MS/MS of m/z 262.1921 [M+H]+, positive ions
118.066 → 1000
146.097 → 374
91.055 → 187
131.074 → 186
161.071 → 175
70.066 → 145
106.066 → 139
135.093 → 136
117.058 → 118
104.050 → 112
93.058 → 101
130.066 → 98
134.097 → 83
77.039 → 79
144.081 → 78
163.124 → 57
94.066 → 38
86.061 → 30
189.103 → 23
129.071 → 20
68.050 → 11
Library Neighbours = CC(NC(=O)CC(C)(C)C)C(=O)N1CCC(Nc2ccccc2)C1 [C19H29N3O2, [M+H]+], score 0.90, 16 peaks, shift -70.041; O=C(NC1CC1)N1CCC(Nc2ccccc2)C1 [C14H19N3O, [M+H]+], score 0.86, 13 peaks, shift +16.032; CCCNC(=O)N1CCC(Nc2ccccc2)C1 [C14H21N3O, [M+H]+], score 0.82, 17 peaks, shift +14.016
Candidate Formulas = C12H24FN3O2 (-1.7 ppm), C15H23N3O (+2.7 ppm), C13H28NO2P (-3.6 ppm), C14H28ClNO (-4.3 ppm), C8H20FN9 (+8.6 ppm)
Formula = C15H23N3O
Name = N-(butan-2-yl)-3-(phenylamino)pyrrolidine-1-carboxamide
Smiles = CCC(C)NC(=O)N1CCC(Nc2ccccc2)C1
Instrument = Bruker timsTOF Pro 2
Collision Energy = 40 eV
Ccs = 164.3
